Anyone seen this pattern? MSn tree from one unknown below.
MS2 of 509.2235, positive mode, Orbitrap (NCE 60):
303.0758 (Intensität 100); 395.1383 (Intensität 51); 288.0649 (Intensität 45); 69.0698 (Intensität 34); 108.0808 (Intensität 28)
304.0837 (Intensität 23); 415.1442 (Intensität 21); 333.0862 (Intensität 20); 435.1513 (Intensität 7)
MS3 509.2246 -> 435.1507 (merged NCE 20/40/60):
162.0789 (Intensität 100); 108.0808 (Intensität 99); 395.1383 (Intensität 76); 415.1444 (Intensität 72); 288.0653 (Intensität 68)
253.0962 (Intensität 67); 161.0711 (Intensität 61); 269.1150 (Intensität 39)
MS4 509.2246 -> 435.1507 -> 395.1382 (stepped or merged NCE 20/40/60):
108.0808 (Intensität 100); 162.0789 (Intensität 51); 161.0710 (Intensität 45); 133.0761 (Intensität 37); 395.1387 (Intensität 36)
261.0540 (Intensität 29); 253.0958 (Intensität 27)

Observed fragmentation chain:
C24H32ClF2N6O2+ -(C4H10O)-> C20H22ClF2N6O+ -(F2H2)-> C20H20ClN6O+
How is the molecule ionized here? [M+H]+
Elemental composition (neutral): C24H31ClF2N6O2
Propose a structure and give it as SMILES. CC1CN(c2ncc(Cl)c(Nc3ccc4c(c3)n(CCC(C)(C)O)c(=O)n4C)n2)CC(C)C1(F)F
